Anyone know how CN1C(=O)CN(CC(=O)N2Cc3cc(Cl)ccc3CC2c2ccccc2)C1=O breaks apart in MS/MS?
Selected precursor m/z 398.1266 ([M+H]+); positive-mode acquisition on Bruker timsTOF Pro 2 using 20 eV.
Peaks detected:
high (over 30%)	227.063 [C15H12Cl+]
mid (5 to 30%)	127.051 [C5H7N2O2+], 155.045 [C6H7N2O3+], 398.127 [C21H21ClN3O3+]
low (up to 5%)	149.016 [C9H6Cl+], 172.072 [C6H10N3O3+], 192.093 [C15H12+]
